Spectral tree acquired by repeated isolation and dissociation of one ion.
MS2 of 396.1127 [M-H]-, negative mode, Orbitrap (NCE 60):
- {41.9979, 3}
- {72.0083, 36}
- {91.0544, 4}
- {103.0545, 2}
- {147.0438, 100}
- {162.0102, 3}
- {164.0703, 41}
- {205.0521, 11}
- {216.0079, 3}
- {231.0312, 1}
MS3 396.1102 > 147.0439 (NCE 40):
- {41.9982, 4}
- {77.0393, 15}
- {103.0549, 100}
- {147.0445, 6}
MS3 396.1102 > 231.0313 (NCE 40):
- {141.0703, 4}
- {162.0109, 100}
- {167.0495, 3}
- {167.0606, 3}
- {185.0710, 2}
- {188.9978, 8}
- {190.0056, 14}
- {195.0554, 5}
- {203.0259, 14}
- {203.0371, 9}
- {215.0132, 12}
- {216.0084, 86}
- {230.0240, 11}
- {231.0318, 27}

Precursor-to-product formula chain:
C21H19ClN3O3- -(C14H14ClO2)-> C7H5N3O-
C21H19ClN3O3- -(C9H11NO2)-> C12H8ClN2O-
1. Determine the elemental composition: C21H20ClN3O3
2. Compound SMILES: c1ccc(CC(NC(=O)Cc2c(-c3ccc(Cl)cc3)n[nH]c2C)C(=O)O)cc1
